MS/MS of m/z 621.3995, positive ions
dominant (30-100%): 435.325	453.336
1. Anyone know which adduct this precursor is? [M+H]+
2. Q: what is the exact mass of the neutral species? 620.3924
3. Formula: C35H56O9
4. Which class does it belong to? Steroids and steroid derivatives / Steroidal glycosides
5. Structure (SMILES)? CC1CC2OC3(OC2C(C)(C)O)C1C1(C)CCC24CC25CCC(OC2OCC(O)C(O)C2O)C(C)(C)C5CCC4C1(C)C3O
6. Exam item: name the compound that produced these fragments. Cimigenol 3-O-beta-D-xylopyranoside
7. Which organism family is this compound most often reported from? Ranunculaceae
8. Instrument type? Orbitrap ID-X
9. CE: NCE 20%
